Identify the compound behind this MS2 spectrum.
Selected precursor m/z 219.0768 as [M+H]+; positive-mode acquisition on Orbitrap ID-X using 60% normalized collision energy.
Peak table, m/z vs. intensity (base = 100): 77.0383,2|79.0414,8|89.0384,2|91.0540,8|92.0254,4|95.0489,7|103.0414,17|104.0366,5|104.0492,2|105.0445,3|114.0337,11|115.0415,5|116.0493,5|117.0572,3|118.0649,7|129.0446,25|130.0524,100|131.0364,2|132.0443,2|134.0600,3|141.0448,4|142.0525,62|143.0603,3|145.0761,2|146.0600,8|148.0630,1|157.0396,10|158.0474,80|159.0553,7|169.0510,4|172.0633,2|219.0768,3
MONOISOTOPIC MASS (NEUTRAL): 218.0691. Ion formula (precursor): C11H11N2O3+. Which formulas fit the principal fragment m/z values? 158.0474 C9H6N2O+; 142.0525 C9H6N2+; 130.0524 C8H6N2+. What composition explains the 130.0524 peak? C8H6N2+. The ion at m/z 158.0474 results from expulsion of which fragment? C2H5O2. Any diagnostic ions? 77.0383 = phenyl. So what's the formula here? C11H10N2O3. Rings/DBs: 8. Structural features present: carboxylic acid, methoxy, benzene ring, pyrazole. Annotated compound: 1-(4-methoxyphenyl)-1H-pyrazole-3-carboxylic acid. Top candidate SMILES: COc1ccc(-n2ccc(C(=O)O)n2)cc1.
